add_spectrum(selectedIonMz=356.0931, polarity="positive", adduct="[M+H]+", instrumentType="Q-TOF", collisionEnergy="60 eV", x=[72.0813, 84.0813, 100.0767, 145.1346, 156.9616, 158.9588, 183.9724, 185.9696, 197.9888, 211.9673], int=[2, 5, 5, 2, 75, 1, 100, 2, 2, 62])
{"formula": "C16H19Cl2N3O2", "smiles": "CN(C)CC1CN(C(=O)c2[nH]c3ccc(Cl)cc3c2Cl)CCO1"}
